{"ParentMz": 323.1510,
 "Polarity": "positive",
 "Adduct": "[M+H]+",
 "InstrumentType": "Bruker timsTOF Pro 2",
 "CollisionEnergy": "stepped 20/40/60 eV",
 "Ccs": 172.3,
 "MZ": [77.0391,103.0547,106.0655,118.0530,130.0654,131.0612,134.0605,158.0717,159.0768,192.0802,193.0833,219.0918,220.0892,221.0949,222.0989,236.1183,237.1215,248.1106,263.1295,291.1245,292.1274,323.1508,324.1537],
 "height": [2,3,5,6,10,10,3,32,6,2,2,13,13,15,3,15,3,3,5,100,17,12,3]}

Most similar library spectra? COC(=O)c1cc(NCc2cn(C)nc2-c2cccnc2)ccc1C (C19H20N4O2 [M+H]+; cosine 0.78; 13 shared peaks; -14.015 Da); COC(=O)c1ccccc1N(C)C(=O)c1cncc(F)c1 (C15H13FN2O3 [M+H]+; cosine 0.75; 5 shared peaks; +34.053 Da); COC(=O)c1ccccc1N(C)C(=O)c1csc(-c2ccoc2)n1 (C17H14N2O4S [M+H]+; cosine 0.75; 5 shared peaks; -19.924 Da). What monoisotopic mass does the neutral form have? 322.1430. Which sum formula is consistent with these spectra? C18H18N4O2. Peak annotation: 291.1245 C17H15N4O+; 263.1295 C16H15N4+; 158.0717 C9H8N3+; 130.0654 C9H8N+; 106.0655 C7H8N+. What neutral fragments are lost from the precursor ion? CH4O (methanol) to 291.1245. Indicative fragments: 77.0391 = phenyl. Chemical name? methyl 2-methyl-5-({[3-(pyridin-3-yl)-1H-pyrazol-4-yl]methyl}amino)benzoate. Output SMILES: COC(=O)c1cc(NCc2c[nH]nc2-c2cccnc2)ccc1C.
